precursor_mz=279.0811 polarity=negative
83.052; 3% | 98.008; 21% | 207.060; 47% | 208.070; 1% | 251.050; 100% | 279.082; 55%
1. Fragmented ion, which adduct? [M-H]-
2. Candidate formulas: C13H16N2O3S (+0.8 ppm), C10H14F2N2O5 (+4.6 ppm), C18H13FO2 (-5.6 ppm), C13H19ClF2S (+7.0 ppm); 35 CHNOPSFCl formulas within 10 ppm
3. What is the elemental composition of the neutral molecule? C13H16N2O3S
4. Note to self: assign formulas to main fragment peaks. 251.050 C11H11N2O3S-; 207.060 C10H11N2OS-; 98.008 C4H4NS-; 83.052 C5H7O-
5. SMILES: Cc1csc(C2(NC(=O)C3CC3C(=O)O)CCC2)n1
6. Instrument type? Bruker timsTOF Pro 2
7. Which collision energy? 20 eV
8. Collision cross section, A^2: 177.4
